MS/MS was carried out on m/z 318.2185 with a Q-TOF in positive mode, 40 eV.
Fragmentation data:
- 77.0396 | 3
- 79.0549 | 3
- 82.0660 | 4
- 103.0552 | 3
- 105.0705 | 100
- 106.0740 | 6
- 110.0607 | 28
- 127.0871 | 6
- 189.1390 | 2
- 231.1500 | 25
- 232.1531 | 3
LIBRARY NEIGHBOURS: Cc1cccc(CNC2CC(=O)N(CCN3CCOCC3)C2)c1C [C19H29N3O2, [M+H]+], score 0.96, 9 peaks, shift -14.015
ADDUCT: [M+H]+
FORMULA: C18H27N3O2
FRAGMENTS: 231.1500 C14H19N2O+, 127.0871 C6H11N2O+, 110.0607 C6H8NO+, 105.0705 C8H9+, 103.0552 C8H7+, 82.0660 C5H8N+
NEUTRAL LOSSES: C4H9NO (morpholine) to 231.1500
DIAGNOSTIC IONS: 77.0396 = phenyl
GROUPS: lactam, secondary amine, tertiary amine, benzene ring, morpholine
SMILES: Cc1ccccc1CNC1CC(=O)N(CCN2CCOCC2)C1
